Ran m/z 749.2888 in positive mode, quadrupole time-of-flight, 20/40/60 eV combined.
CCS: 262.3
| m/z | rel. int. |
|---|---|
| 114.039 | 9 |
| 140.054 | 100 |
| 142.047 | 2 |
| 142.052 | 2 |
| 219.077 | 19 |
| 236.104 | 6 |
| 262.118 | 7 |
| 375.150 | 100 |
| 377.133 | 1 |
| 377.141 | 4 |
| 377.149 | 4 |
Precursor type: [2M+H]+
MONOISOTOPIC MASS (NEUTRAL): 374.1413
Formula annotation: C18H22N4O3S
What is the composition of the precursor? C36H45N8O6S2+
Annotated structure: CC(=O)Nc1cc(NC(C)=O)cc(C(=O)NC(C)c2sc(C)nc2C)c1
Substance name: N-[1-(2,4-dimethyl-1,3-thiazol-5-yl)ethyl]-3,5-diacetamidobenzamide
